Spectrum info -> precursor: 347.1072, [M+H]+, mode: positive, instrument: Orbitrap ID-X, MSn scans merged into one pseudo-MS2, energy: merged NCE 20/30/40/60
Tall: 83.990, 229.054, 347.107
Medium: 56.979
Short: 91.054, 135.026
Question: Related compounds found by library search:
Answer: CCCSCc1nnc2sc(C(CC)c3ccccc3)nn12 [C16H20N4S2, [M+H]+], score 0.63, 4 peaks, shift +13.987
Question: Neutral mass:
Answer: 346.1001
Question: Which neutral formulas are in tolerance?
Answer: C9H18Cl2F2N8 (-0.1 ppm), C14H19FN2O5S (+0.2 ppm), C18H14N6S (-0.4 ppm), C12H13F3N6O3 (-0.6 ppm), C19H20Cl2N2 (-1.2 ppm); 43 CHNOPSFCl formulas within 5 ppm
Question: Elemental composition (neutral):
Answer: C18H14N6S
Question: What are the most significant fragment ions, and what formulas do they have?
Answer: 229.054 C11H9N4S+; 91.054 C7H7+
Question: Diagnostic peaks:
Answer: 91.054 = benzyl/tropylium
Question: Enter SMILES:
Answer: c12nnc(Cn3cnc4ccccc43)n1nc(Cc1ccccc1)s2
